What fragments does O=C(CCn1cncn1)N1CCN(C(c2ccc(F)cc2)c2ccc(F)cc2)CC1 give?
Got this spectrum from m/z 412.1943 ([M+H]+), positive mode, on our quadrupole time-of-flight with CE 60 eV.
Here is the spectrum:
170.0534 / 2%, 183.0611 / 100%, 188.0436 / 3%, 201.0515 / 27% "C13H7F2+", 203.0672 / 38% "C13H9F2+"
CCS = 195.4
